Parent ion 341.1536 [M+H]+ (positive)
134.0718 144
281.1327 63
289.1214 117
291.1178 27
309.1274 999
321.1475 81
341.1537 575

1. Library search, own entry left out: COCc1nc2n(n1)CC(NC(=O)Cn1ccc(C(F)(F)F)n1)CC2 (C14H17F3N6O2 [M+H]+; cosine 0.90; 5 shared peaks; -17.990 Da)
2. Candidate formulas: C14H18F2N6O2 (+1.2 ppm), C21H21FO3 (-3.4 ppm), C15H27Cl2FN2O (-6.2 ppm), C17H25O5P (+6.9 ppm), C14H23F3N2O2S (+9.1 ppm); 59 CHNOPSFCl formulas within 10 ppm
3. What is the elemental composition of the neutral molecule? C14H18F2N6O2
4. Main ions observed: 321.1475 C14H18FN6O2+; 309.1274 C13H15F2N6O+; 281.1327 C12H15F2N6+; 134.0718 C7H8N3+
5. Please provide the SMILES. COCc1nc2n(n1)CC(NC(=O)Cn1ccc(C(F)F)n1)CC2
6. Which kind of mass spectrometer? Bruker timsTOF Pro 2
7. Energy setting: 20 eV
8. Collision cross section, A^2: 169.2
